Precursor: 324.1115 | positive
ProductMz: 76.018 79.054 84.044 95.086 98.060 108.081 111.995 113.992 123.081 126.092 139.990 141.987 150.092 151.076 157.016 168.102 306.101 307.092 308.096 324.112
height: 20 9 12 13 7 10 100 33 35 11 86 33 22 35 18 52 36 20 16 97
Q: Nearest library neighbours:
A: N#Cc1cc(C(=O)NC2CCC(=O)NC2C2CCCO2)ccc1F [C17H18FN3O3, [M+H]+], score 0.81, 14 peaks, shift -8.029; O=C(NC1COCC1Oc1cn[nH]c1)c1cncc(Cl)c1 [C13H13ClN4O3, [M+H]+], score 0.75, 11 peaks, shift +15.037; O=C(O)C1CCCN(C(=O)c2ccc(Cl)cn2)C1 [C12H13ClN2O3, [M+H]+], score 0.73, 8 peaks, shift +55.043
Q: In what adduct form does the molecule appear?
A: [M+H]+
Q: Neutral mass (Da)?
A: 323.1037
Q: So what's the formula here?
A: C15H18ClN3O3
Q: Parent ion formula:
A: C15H19ClN3O3+
Q: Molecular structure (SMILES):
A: O1CCCC1C1NC(=O)CCC1NC(=O)c1cncc(Cl)c1
Q: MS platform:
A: Bruker timsTOF Pro 2
Q: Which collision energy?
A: 20/40/60 eV combined
Q: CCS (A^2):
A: 181.2
